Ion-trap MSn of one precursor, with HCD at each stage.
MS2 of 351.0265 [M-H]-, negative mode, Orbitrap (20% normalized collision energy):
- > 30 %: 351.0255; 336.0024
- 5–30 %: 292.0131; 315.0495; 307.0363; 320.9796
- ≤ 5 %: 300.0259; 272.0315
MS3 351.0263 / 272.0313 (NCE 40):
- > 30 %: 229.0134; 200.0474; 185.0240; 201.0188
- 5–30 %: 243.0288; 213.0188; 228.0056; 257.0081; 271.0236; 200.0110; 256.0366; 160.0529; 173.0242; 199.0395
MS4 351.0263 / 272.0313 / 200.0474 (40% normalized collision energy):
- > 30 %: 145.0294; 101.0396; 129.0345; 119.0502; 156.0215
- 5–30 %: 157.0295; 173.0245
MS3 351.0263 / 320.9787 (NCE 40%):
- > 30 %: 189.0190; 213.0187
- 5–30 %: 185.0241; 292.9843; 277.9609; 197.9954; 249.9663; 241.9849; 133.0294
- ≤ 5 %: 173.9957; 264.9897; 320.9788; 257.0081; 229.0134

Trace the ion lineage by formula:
C16H12ClO7-, minus C2H4ClO gives C14H8O6-, minus C2O3 gives C12H8O3-
C16H12ClO7-, minus C2H6 gives C14H6ClO7-
Formula	C16H13ClO7
Class	Phenylpropanoids and polyketides / Isocoumarins and derivatives
Name	(1R)-2-chloro-1,7-dihydroxy-3,9-dimethoxy-1-methylbenzo[c]chromene-4,6-dione
Smiles	COC1=C(Cl)C(C)(O)c2c(oc(=O)c3c(O)cc(OC)cc23)C1=O
